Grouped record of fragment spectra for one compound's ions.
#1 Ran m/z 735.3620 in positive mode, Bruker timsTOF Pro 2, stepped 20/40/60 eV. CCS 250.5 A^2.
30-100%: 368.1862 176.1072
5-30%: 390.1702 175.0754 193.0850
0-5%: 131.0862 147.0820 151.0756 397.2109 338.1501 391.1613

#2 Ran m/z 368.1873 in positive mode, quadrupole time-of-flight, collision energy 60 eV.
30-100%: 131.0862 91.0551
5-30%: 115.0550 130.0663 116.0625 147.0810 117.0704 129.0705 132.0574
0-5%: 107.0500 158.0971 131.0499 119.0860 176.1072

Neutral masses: 367.1774 from 735.3620 as [2M+H]+; 367.1800 from 368.1873 as [M+H]+.
1. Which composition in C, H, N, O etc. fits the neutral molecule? C22H25NO4
2. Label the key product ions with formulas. from the [2M+H]+ precursor, 368.1862 C22H26NO4+, 193.0850 C11H13O3+, 176.1072 C11H14NO+, 175.0754 C11H11O2+, 131.0862 C10H11+
3. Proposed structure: COc1cccc(C(C)(CC(=O)O)NC(=O)C2CCCc3ccccc32)c1
